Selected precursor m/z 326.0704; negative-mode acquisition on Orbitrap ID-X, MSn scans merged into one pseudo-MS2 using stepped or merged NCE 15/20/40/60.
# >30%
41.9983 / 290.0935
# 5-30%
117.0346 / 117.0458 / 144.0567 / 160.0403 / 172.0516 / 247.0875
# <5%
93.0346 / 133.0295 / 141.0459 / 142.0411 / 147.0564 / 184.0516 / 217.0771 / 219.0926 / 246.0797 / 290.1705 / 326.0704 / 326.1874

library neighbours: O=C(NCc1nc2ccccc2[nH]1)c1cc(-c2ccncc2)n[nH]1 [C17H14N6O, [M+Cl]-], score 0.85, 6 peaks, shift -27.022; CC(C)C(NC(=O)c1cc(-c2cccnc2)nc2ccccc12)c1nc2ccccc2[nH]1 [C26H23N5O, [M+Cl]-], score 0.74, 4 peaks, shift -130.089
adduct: [M+Cl]-
candidate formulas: C17H13N3O2 (+0.8 ppm), C9H14F5N3O2 (+1.3 ppm), C10H13N9S (-1.6 ppm), C14H17ClF3N (+2.9 ppm); 18 CHNOPSFCl formulas within 5 ppm
formula: C17H13N3O2
precursor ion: C17H13ClN3O2-
rdbe: 13
smiles: O=C(NCc1nc2ccccc2[nH]1)c1coc2ccccc12
